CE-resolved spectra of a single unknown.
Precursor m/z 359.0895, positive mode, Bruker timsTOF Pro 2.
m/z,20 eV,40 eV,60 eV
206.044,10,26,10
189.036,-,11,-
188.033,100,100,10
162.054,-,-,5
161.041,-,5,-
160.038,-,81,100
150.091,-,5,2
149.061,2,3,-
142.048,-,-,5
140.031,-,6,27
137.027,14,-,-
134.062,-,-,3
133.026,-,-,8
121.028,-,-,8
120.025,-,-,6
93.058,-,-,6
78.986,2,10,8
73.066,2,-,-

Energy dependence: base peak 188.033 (C8H5F3NO+) at low CE -> 160.038 (C7H5F3N+) at high CE.
1. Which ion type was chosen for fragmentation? [M+NH4]+
2. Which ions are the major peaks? 188.033 C8H5F3NO+, 160.038 C7H5F3N+, 140.031 C7H4F2N+, 137.027 C4H9O3S+
3. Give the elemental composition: C12H14F3NO5S
4. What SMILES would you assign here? COC(C)CS(=O)(=O)Nc1cc(C(=O)O)cc(C(F)(F)F)c1
